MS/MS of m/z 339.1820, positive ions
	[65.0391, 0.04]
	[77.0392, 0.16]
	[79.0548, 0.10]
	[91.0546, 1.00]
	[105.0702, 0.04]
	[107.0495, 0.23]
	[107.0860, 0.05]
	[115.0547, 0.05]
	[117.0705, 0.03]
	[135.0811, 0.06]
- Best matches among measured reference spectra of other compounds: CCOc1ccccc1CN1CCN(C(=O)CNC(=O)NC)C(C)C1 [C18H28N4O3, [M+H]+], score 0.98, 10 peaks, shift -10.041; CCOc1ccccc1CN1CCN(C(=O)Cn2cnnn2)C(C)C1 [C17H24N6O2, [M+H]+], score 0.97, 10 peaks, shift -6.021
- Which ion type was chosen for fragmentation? [M+NH4]+
- Suggest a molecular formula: C18H24ClNO2
- Annotate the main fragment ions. 107.0860 C8H11+, 105.0702 C8H9+, 91.0546 C7H7+, 79.0548 C6H7+, 77.0392 C6H5+
- double_bond_equivalents: 7
- Structure, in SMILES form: O=C(O)CCCN(Cc1cccc(Cl)c1)CC1CC2CC2C1
- Instrument: Bruker timsTOF Pro 2
- Energy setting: 60 eV
- CCS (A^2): 181.7
